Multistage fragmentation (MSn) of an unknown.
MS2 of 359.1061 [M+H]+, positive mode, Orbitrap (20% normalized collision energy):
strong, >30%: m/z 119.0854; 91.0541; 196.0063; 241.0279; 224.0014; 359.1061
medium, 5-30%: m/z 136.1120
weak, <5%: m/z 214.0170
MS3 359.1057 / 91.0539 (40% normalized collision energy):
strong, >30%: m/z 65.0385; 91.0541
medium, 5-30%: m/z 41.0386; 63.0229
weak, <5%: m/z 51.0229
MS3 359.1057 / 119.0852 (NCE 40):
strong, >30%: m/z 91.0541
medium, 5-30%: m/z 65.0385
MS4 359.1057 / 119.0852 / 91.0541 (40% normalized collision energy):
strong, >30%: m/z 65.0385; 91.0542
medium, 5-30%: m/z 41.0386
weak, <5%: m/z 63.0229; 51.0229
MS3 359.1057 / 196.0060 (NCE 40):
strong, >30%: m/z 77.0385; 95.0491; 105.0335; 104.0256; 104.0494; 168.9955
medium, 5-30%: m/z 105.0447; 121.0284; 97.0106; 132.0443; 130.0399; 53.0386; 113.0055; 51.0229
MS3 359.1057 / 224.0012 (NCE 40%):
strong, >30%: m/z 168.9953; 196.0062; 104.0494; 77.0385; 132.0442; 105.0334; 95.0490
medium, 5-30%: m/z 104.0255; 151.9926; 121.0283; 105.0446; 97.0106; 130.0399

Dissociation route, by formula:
C18H19N2O4S+, minus C11H12N2O4S gives C7H7+
C18H19N2O4S+, minus C9H8N2O4S gives C9H11+, minus C2H4 gives C7H7+
C18H19N2O4S+, minus C10H13NO gives C8H6NO3S+
C18H19N2O4S+, minus C9H13N gives C9H6NO4S+
formula	C18H18N2O4S
smiles	CC(Cc1ccccc1)NC(=O)CN1C(=O)c2ccccc2S1(=O)=O
